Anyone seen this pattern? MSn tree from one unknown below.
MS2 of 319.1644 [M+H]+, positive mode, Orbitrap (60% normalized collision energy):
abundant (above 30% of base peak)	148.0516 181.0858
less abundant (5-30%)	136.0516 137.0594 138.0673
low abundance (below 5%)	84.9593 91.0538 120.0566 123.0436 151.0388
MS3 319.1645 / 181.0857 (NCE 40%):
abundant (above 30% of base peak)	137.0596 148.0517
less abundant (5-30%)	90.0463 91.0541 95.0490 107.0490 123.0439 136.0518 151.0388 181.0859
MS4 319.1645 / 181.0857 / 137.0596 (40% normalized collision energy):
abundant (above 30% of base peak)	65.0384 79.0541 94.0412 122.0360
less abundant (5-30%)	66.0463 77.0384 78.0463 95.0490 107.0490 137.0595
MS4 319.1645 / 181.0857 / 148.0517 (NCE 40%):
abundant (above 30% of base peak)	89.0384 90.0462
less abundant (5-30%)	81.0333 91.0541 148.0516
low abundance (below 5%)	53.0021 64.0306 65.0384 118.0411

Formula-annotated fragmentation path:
C17H23N2O4+, minus C7H10N2O gives C10H13O3+, minus C2H4O gives C8H9O2+
C17H23N2O4+, minus C7H10N2O gives C10H13O3+, minus CH5O gives C9H8O2+
Q: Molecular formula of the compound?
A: C17H22N2O4
Q: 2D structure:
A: COc1cc(CNCCOc2ccccn2)cc(OC)c1OC
